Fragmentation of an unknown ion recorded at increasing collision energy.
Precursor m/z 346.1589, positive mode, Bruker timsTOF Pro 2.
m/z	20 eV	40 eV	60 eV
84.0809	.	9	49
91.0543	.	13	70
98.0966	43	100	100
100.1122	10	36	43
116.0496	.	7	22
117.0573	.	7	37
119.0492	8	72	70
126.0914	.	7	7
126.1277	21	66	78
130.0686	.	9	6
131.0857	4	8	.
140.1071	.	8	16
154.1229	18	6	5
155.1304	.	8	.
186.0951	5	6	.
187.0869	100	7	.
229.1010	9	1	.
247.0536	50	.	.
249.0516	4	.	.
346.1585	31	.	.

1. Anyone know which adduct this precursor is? [M+H]+
2. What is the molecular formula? C18H23N3O2S
3. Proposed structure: Cc1ccccc1-c1nnc(SC(C)C(=O)N2CCC(C)CC2)o1
